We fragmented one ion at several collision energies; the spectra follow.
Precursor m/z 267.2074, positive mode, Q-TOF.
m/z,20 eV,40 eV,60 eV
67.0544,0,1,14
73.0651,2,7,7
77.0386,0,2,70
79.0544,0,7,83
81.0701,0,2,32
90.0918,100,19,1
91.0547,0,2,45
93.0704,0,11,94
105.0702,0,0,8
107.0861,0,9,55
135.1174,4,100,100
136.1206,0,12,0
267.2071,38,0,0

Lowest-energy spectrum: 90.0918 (C4H12NO+) on top. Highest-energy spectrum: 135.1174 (C10H15+) on top.
Identify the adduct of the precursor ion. [M+H]+
Give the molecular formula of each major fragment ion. 135.1174 C10H15+; 107.0861 C8H11+; 93.0704 C7H9+; 90.0918 C4H12NO+; 81.0701 C6H9+; 79.0544 C6H7+
Write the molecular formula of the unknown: C15H26N2O2
Propose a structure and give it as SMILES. CC(C)(CO)NC(=O)NC12CC3CC(CC(C3)C1)C2
Library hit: 1-(adamantan-1-yl)-3-(1-hydroxy-2-methylpropan-2-yl)urea
